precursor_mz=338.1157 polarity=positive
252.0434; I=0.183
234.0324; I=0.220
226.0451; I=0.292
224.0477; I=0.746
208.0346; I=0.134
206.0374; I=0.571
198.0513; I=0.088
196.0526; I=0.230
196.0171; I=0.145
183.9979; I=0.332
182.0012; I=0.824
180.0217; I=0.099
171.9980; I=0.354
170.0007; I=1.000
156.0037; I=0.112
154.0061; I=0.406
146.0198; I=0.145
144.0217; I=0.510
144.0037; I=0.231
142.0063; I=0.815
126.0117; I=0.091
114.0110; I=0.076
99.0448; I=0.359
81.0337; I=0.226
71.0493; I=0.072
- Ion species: [M+H]+
- Neutral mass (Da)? 337.1081
- What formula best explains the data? C17H20ClNO4
- Assigned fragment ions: 224.0477 C11H11ClNO2+, 206.0374 C11H9ClNO+, 182.0012 C8H5ClNO2+, 170.0007 C7H5ClNO2+, 154.0061 C7H5ClNO+, 144.0217 C6H7ClNO+, 142.0063 C6H5ClNO+, 99.0448 C5H7O2+
- What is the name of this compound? (1s,3s)-3-{[5-chloro-2-(cyclopentyloxy)phenyl]carbamoyl}cyclobutane-1-carboxylic acid
- Which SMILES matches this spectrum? O=C(O)C1CC(C(=O)Nc2cc(Cl)ccc2OC2CCCC2)C1
- Instrument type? Bruker timsTOF Pro 2
- Energy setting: 40 eV
- CCS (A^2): 182.2
